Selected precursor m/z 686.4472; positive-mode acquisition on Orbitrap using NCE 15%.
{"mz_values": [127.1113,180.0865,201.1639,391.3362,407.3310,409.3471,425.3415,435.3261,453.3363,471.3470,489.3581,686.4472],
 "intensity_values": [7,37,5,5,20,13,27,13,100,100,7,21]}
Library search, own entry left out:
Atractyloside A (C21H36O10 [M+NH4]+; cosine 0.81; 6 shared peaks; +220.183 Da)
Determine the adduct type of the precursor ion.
[M+NH4]+
Which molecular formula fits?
C36H60O11
Fragment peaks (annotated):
471.3470 C30H47O4+, 453.3363 C30H45O3+, 435.3261 C30H43O2+, 425.3415 C29H45O2+, 407.3310 C29H43O+
Which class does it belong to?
Lipids and lipid-like molecules > Prenol lipids > Terpene glycosides
Output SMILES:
CC(CCC(O)C(C)(C)O)C1CCC2(C)C3CCC4C(C)(C(=O)OC5OC(CO)C(O)C(O)C5O)C(O)CC(O)C45CC35CCC12C
